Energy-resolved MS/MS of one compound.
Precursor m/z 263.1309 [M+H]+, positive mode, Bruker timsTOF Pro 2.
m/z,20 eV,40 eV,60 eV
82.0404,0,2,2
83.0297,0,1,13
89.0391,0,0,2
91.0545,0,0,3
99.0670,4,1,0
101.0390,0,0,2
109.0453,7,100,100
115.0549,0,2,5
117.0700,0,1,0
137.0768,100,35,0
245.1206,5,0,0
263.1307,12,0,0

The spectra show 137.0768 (C9H10F+) as the strongest signal at low energy, with 109.0453 (C7H6F+) taking its place at high energy.
{"fragments": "137.0768 C9H10F+, 109.0453 C7H6F+", "formula": "C13H15FN4O", "smiles": "CC(C)(C(=O)NCc1nnc[nH]1)c1ccccc1F", "name": "2-(2-fluorophenyl)-2-methyl-N-[(4H-1,2,4-triazol-3-yl)methyl]propanamide"}
